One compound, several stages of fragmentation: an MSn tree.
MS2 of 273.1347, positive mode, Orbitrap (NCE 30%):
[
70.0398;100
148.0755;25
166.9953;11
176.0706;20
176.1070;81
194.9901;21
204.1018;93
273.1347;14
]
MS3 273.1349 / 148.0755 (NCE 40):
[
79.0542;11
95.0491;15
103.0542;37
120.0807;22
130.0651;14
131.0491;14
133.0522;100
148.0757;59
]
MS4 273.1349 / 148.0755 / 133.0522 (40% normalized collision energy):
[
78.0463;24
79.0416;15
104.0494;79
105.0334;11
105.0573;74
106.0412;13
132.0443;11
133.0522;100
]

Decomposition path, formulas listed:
C14H17N4O2+, minus C5H7N3O gives C9H10NO+, minus CH3 gives C8H7NO+
1. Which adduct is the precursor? [M+H]+
2. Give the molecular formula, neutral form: C14H16N4O2
3. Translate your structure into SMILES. CC(C(=O)N1CCCc2cccc(O)c21)n1cncn1
